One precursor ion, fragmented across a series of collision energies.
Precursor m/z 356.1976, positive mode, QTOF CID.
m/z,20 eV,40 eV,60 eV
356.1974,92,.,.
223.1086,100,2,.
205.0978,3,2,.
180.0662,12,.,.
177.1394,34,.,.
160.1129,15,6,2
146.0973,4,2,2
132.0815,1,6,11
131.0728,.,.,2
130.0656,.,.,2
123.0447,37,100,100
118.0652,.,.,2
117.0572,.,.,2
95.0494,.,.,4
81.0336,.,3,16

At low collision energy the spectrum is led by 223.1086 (C11H15N2O3+); at high energy, 123.0447 (C7H7O2+) takes over.
1. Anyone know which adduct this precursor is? [M+H]+
2. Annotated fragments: 223.1086 C11H15N2O3+; 180.0662 C9H10NO3+; 177.1394 C11H17N2+; 160.1129 C11H14N+; 132.0815 C9H10N+; 123.0447 C7H7O2+; 81.0336 C5H5O+
3. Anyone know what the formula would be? C20H25N3O3
4. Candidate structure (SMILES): c1cccc2c1N(CCNC(=O)CNC(=O)c1cc(C)oc1C)CCC2
5. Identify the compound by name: 2-[(2,5-dimethylfuran-3-yl)formamido]-N-[2-(1,2,3,4-tetrahydroquinolin-1-yl)ethyl]acetamide
